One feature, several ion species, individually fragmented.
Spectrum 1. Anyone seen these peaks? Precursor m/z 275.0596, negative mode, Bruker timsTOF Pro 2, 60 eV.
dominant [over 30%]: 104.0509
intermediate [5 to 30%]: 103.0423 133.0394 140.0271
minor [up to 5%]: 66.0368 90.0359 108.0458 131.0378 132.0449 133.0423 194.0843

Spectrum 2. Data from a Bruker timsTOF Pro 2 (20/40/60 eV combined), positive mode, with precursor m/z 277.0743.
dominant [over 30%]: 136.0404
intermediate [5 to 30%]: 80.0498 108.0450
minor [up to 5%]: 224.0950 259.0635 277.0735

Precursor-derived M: 276.0669 from 275.0596 as [M-H]-, 276.0670 from 277.0743 as [M+H]+.
Elemental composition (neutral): C14H13ClN2O2. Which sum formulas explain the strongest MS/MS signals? from the [M+H]+ precursor, 136.0404 C7H6NO2+, 108.0450 C6H6NO+, 80.0498 C5H6N+. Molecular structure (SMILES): c1(C(=O)Nc2cccc(C)c2Cl)ccc(C)[nH]c1=O.
